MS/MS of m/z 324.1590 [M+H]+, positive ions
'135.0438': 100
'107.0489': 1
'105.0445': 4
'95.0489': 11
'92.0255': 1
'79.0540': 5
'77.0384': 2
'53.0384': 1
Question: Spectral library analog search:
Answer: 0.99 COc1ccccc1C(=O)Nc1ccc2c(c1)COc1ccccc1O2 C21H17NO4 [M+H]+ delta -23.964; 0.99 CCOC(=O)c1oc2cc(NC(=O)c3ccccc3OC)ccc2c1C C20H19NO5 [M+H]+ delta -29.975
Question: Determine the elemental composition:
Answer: C20H21NO3
Question: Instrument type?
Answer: Orbitrap ID-X
Question: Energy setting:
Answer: 60% (normalized)
